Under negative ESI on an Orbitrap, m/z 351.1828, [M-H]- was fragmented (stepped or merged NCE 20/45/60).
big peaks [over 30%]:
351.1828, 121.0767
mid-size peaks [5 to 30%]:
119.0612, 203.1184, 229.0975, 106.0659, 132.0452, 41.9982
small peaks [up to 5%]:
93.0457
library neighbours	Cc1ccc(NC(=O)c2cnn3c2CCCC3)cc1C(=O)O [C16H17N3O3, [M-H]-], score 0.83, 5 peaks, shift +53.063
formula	C20H24N4O2
diagnostic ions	41.9982 = cyanate
smiles	Cc1ccc(C(=O)NCC2CC2)cc1NC(=O)c1cnn2c1CCCC2
